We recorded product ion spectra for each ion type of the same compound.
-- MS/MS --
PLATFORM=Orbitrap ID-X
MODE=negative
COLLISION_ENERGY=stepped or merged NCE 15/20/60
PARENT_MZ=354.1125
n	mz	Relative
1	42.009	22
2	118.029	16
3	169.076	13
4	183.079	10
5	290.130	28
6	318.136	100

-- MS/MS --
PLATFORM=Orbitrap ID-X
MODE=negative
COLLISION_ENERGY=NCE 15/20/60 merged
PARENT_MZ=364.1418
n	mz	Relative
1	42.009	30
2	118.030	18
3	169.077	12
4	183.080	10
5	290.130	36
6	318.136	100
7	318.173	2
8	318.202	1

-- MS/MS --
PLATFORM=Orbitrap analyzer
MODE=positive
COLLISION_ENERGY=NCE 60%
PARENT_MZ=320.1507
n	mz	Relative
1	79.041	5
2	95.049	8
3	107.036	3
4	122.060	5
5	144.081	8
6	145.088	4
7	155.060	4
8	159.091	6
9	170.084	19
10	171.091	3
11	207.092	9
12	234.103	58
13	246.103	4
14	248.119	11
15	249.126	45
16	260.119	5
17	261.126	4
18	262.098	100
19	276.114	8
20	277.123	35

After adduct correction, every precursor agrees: 319.1431 from 354.1125 as [M+Cl]-, 319.1436 from 364.1418 as [M+HCOO]-, 319.1434 from 320.1507 as [M+H]+.
formula: C18H17N5O
fragments: from the [M+Cl]- precursor, 318.136 C18H16N5O-
smiles: COc1ccc(-n2nnnc2-c2c[nH]c3c(C)c(C)ccc23)cc1
name: 3-[1-(4-methoxyphenyl)-1H-tetraazol-5-yl]-6,7-dimethyl-1H-indole
